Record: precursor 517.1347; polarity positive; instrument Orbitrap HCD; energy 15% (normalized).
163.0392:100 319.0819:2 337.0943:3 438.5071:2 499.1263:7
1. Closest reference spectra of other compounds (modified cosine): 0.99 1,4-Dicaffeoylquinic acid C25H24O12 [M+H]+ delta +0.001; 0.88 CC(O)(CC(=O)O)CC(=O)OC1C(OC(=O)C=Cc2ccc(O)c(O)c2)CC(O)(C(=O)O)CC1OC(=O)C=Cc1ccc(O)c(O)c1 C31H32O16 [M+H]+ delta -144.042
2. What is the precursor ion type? [M+H]+
3. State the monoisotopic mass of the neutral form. 516.1268
4. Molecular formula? C25H24O12
5. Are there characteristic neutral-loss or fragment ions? 163.0392 = caffeoyl acylium
6. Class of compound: Organic oxygen compounds > Organooxygen compounds > Alcohols and polyols
7. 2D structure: O=C(C=Cc1ccc(O)c(O)c1)OC1CC(O)(C(=O)O)CC(O)C1OC(=O)C=Cc1ccc(O)c(O)c1
8. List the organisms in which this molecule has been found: Ipomoea batatas, Cynara cardunculus, Coffea canephora and 36 more
